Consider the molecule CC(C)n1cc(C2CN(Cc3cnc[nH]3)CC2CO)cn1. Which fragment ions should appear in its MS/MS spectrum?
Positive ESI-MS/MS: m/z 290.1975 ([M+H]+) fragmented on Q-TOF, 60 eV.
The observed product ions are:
mz,intensity,formula
69.046,3,C3H5N2+
77.039,3,
80.050,8,C5H6N+
81.046,100,C4H5N2+
94.066,11,C6H8N+
106.066,4,C7H8N+
107.061,10,C6H7N2+
119.061,3,C7H7N2+
121.077,22,C7H9N2+
133.077,4,C8H9N2+
139.088,14,C7H11N2O+
